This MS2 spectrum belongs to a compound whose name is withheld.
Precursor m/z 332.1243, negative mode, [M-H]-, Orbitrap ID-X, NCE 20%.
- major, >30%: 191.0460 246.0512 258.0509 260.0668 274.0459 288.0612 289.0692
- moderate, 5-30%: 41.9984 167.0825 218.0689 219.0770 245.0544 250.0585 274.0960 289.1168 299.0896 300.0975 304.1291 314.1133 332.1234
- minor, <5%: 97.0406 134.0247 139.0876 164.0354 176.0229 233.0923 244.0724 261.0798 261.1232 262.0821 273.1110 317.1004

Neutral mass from [M-H]-: 332.1243 + 1.0073 = 333.1316 Da.
Got 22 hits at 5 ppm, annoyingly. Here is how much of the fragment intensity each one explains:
C10H20N7O4P +0.4 ppm, 99%
C14H21F2N3O2S -2.0 ppm, 95%
C16H19N3O5 -2.7 ppm, 97%
C8H21ClFN7O4 -3.5 ppm, 93%
Parsimony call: C16H19N3O5 (-2.7 ppm, RDBE 9) beats C10H20N7O4P, which covers the fragments equally but needs more heteroatom kinds.
Diagnostic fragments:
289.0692 C13H11N3O5-, loss of C3H7
288.0612 C13H10N3O5-, loss of C3H8
274.0459 C12H8N3O5-, loss of C4H10
260.0668 C12H10N3O4-, loss of C4H8O
258.0509 C12H8N3O4-, loss of C4H10O
246.0512 C11H8N3O4-, loss of C5H10O
219.0770 C11H11N2O3-, loss of C5H7NO2
191.0460 C9H7N2O3-, loss of C7H11NO2
167.0825 C8H11N2O2-, loss of C8H7NO3
What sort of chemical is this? Organoheterocyclic compounds > Diazines > Pyrimidines and pyrimidine derivatives
Best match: COC1=Cc2c(nc3n(c2=O)C(C)C(=O)NC3(O)C(C)C)OC=C1 [C16H19N3O5]
